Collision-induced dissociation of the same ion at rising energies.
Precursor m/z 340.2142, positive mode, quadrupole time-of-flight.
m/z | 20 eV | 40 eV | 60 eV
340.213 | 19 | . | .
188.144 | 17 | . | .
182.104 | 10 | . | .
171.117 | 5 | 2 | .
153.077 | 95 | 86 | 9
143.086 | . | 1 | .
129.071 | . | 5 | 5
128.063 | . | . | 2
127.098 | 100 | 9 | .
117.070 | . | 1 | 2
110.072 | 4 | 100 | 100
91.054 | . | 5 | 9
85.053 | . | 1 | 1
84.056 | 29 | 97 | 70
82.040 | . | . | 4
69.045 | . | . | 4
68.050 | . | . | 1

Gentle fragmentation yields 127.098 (C5H11N4+) as the main ion, while stronger fragmentation makes 110.072 (C5H8N3+) the main ion.
1. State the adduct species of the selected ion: [M+H]+
2. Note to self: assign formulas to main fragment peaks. 188.144 C13H18N+; 182.104 C7H12N5O+; 153.077 C6H9N4O+; 127.098 C5H11N4+; 110.072 C5H8N3+; 84.056 C3H6N3+
3. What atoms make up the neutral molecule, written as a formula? C19H25N5O
4. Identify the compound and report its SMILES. CC(NC(=O)N1CC2CCCCC21c1ccccc1)c1nncn1C
